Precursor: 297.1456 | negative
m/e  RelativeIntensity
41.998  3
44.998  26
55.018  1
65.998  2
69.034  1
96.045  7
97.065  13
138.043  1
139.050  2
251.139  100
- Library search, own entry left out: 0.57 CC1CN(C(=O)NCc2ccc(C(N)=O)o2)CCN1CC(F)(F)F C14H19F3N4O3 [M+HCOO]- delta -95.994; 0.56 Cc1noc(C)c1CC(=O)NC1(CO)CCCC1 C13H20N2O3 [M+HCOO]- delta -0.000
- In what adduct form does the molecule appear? [M+HCOO]-
- Formulas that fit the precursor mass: C13H20N2O3 (0.0 ppm), C11H22F2N2S (+0.9 ppm), C8H21ClN6O (+3.4 ppm), C7H21N6O2P (+4.1 ppm), C10H21FN2O4 (-4.5 ppm)
- Which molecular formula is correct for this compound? C13H20N2O3
- Which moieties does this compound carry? amide, alcohol
- Give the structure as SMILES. Cc1noc(C)c1C(=O)NCC1(CO)CCCC1
- MS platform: Orbitrap ID-X
- Which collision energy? stepped or merged NCE 15/20/60
